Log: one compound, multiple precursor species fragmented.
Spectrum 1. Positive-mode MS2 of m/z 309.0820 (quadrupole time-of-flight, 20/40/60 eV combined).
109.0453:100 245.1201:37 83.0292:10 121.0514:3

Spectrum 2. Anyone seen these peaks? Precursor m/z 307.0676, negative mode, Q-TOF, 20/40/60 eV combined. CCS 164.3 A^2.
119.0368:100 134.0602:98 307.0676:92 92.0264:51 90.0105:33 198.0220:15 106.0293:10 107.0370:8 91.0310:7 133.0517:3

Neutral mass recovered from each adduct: 308.0747 from 309.0820 as [M+H]+, 308.0749 from 307.0676 as [M-H]-.
From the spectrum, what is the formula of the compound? C13H13FN4O2S
MS2 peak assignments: from the [M+H]+ precursor, 109.0453 C7H6F+
Give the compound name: N-(4-cyano-1-ethyl-1H-pyrazol-5-yl)-1-(2-fluorophenyl)methanesulfonamide
Tentative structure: CCn1ncc(C#N)c1NS(=O)(=O)Cc1ccccc1F
